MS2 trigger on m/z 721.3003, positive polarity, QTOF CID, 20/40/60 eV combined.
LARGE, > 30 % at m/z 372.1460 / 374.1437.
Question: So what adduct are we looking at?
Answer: [2M+Na]+
Question: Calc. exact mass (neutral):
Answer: 349.1557
Question: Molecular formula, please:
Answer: C18H24ClN3O2
